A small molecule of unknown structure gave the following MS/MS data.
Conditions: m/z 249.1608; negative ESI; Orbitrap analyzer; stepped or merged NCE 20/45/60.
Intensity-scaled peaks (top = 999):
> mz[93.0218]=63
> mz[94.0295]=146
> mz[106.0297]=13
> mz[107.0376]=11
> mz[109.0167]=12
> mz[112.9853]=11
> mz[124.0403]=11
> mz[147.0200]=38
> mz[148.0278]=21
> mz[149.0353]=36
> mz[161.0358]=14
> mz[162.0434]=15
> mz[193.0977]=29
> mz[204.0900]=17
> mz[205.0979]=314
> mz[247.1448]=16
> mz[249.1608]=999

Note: [M-H]- assumed; M = 249.1608 + 1.0073 = 250.1681 Da.
My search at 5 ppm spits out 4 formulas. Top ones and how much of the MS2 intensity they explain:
C14H22N2O2 -0.2 ppm, 92%
C7H22N8S -2.9 ppm, 54%
C9H23ClN6 +3.2 ppm, 57%
C11H23FN2O3 -4.8 ppm, 0%
Formula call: C14H22N2O2 | -0.2 ppm | RDBE 5
Fragment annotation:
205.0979 C11H13N2O2-, loss of C3H8
149.0353 C7H5N2O2-, loss of C7H16
94.0295 C5H4NO-, loss of C9H17NO
93.0218 C5H3NO-, loss of C9H18NO
Spectrum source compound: CC(C)CN(CC(C)C)C(=O)c1cncc(O)c1, C14H22N2O2.
